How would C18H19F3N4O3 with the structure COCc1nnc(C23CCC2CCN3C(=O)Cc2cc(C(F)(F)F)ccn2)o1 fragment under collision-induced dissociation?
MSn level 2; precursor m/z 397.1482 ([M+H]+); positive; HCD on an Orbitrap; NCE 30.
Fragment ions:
# MINOR [up to 5%]
129.0658 150.1025 [C8H12N3+] 161.0708 [C9H9N2O+] 178.0477
# MODERATE [5 to 30%]
82.0650 139.0865 [C7H11N2O+] 293.0900
# MAJOR [over 30%]
96.0806 [C6H10N+] 121.0759 [C7H9N2+] 188.0318 [C8H5F3NO+] 210.1238 [C10H16N3O2+]
